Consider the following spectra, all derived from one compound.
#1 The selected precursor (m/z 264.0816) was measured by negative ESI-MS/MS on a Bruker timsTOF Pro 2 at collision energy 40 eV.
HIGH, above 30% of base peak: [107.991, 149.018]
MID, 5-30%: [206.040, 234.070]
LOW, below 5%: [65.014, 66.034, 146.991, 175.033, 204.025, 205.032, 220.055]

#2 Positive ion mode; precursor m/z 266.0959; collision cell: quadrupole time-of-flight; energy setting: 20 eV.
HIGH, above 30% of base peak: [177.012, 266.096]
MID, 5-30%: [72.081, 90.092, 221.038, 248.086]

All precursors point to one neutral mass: 265.0889 from 264.0816 as [M-H]-, 265.0886 from 266.0959 as [M+H]+.
formula	C12H15N3O2S
fragments	from the [M-H]- precursor, 234.070 C11H12N3OS-, 206.040 C9H8N3OS-, 204.025 C9H6N3OS-, 149.018 C7H5N2S-, 65.014 C3HN2-
name	N-ethyl-N-(2-hydroxyethyl)-3-(thiophen-2-yl)-1H-pyrazole-5-carboxamide
smiles	CCN(CCO)C(=O)c1cc(-c2cccs2)n[nH]1
